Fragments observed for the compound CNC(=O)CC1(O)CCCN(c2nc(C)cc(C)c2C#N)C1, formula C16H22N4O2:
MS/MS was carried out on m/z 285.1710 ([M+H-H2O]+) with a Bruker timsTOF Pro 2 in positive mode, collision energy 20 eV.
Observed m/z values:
285.171 : 100%
226.136 : 50%
138.092 : 39%
160.088 : 26%
254.128 : 13%
148.088 : 9%
227.130 : 4%
81.071 : 2%
228.147 : 2%
